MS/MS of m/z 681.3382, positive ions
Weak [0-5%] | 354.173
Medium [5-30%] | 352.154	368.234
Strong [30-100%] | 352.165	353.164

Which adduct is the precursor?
[2M+Na]+
So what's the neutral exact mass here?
329.1739
What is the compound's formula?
C18H23N3O3
Instrument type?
Bruker timsTOF Pro 2
Which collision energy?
20 eV
Collision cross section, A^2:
264.4
